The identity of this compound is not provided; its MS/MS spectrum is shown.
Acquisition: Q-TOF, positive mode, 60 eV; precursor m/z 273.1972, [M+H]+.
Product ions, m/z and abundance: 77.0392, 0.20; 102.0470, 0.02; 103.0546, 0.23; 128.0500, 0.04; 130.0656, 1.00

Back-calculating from [M+H]+, 273.1972 - 1.0073 yields a neutral mass of 272.1899 Da.
8 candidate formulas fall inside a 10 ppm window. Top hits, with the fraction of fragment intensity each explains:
C15H29O2P -2.2 ppm, 0%
C16H29ClO -2.8 ppm, 0%
C17H24N2O +3.9 ppm, 100%
C10H21FN8 +9.6 ppm, 15%
Since C17H24N2O explains more fragment intensity than any rival, it was chosen (+3.9 ppm, RDBE 7).
My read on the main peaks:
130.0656 C9H8N+, loss of C8H17NO
128.0500 C9H6N+, loss of C8H19NO
77.0392 C6H5+, loss of C11H20N2O; phenyl
Answer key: {4-ethyl-1-[(1H-indol-6-yl)methyl]piperidin-4-yl}methanol (C17H24N2O); SMILES CCC1(CO)CCN(Cc2ccc3cc[nH]c3c2)CC1
Similar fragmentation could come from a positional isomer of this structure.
